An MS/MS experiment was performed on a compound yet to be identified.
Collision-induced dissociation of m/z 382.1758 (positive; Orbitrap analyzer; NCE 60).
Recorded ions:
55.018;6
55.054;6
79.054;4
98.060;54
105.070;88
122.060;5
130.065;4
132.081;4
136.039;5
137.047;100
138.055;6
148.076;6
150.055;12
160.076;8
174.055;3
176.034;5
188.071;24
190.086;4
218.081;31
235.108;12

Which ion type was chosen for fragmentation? [M+H]+. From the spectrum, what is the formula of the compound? C21H23N3O4. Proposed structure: O=C1CC(CNC(=O)NCCc2ccccc2)CN1c1ccc2c(c1)OCO2.
